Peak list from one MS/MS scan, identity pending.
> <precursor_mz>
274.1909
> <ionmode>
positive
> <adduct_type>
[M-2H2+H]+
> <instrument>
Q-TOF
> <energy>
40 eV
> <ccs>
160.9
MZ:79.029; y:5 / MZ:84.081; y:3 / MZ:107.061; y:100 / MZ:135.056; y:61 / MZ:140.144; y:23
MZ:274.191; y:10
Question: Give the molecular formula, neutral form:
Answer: C16H27N3O
Question: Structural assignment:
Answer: Cc1nc(N2CCC(CCO)C2)nc(C)c1CC(C)C
Question: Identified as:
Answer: 2-{1-[4,6-dimethyl-5-(2-methylpropyl)pyrimidin-2-yl]pyrrolidin-3-yl}ethan-1-ol
